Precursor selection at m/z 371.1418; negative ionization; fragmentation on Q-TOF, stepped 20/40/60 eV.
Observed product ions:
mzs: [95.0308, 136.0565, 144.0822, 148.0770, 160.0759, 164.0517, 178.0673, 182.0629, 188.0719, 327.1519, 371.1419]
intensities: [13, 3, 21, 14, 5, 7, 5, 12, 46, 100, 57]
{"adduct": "[M-H]-", "neutral_losses": "CO2 (carbon dioxide) to 327.1519", "formula": "C20H21FN2O4", "smiles": "Cc1ccc(C(=O)NCC(=O)N(CC(=O)O)Cc2ccc(F)cc2)cc1C"}
